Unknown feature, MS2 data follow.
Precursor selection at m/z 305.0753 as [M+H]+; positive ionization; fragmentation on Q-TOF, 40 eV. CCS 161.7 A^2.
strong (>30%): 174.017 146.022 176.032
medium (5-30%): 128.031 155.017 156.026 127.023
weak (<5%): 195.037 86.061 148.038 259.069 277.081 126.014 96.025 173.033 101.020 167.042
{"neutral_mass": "304.0671", "precursor_ion": "C12H12F3N2O4+", "formula": "C12H11F3N2O4", "rdbe": "7", "smiles": "O=C(O)C1CN(C(=O)c2ccc(C(F)(F)F)nc2)CCO1"}
